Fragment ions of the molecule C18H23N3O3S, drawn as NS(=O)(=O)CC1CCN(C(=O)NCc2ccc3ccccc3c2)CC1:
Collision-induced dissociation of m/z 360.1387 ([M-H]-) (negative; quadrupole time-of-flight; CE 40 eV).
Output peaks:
78.973	111 "HNO2S-"
79.981	365 "H2NO2S-"
177.070	999 "C6H13N2O2S-"
